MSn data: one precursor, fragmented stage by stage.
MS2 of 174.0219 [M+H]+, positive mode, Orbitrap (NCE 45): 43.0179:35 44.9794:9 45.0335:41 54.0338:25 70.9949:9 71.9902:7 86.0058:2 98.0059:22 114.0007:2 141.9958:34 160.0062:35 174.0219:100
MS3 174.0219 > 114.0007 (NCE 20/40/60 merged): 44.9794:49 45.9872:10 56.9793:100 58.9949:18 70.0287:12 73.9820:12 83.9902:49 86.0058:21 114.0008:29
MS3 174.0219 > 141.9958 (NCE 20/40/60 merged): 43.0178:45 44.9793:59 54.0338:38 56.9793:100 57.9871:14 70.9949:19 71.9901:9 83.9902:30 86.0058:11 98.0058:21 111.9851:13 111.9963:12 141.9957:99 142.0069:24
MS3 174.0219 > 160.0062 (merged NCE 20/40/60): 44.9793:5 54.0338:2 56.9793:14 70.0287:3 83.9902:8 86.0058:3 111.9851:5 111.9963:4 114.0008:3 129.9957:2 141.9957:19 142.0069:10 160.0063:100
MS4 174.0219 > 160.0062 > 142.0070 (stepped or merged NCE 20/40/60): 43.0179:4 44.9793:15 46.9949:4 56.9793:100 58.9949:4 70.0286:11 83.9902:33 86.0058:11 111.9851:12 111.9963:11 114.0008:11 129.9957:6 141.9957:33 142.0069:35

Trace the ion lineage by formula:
C6H8NO3S+ -(C2H4O2)-> C4H4NOS+
C6H8NO3S+ -(CH4O)-> C5H4NO2S+
C6H8NO3S+ -(CH2)-> C5H6NO3S+
1. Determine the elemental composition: C6H7NO3S
2. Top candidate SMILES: c1(C(=O)O)csc(COC)n1
